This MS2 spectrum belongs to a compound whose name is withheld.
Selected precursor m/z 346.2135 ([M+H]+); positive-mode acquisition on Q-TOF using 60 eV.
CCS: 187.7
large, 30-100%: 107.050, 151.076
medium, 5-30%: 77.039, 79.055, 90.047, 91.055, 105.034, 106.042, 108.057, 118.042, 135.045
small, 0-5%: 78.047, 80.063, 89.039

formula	C19H27N3O3
smiles	c1(OC)ccc(CN2CCCC(c3nnc(CC)o3)C2C)cc1OC
